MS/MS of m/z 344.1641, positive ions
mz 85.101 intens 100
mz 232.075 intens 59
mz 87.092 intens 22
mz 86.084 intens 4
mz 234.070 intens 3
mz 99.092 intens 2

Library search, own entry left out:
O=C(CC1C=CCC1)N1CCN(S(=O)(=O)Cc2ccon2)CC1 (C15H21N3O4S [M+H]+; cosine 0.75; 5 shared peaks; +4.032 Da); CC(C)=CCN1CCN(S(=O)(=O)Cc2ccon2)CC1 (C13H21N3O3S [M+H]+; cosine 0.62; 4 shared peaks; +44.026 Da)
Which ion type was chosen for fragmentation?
[M+H]+
Neutral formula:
C15H25N3O4S
Which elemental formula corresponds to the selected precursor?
C15H26N3O4S+
Degree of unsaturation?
5
Q: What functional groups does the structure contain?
amide, sulfonamide, piperazine
Compound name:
2,2,3-trimethyl-1-{4-[(1,2-oxazol-3-yl)methanesulfonyl]piperazin-1-yl}butan-1-one
Please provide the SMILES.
CC(C)C(C)(C)C(=O)N1CCN(S(=O)(=O)Cc2ccon2)CC1
Instrument:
Bruker timsTOF Pro 2
Energy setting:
stepped 20/40/60 eV
Collision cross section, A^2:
178.2
